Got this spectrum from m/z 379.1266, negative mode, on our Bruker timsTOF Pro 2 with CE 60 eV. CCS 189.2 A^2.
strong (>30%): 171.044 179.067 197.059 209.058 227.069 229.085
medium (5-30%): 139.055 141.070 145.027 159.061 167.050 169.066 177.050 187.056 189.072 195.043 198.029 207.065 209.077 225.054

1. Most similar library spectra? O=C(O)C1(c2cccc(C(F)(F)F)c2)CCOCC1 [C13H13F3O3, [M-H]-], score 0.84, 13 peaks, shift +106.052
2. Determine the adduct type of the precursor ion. [M-H]-
3. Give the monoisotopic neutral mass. 380.1348
4. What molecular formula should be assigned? C19H19F3N2O3
5. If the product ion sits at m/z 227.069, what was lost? C7H8N2O2
6. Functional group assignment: amide, methoxy, benzene ring, pyridine, trifluoromethyl
7. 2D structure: FC(F)(F)c1cccc(C2(C(=O)Nc3ccc(OC)nc3)CCOCC2)c1
